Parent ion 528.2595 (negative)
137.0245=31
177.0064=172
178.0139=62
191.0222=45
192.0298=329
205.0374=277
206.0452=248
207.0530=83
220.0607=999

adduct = [M-H]-
neutral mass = 529.2676
candidate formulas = C29H39NO8 (-1.5 ppm), C19H41Cl2N9O4 (+1.7 ppm), C22H39N7O6S (-2.8 ppm), C26H40FNO9 (-3.7 ppm); 106 CHNOPSFCl formulas within 5 ppm
formula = C29H39NO8
rdbe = 11
class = Amino acids, peptides, and analogues
smiles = COc1cc2c(c(O)c1OCC=C(C)CCC=C(C)CCC=C(C)C)CN(C(CCC(=O)O)C(=O)O)C2=O
instrument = Orbitrap ID-X
collision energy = NCE 60
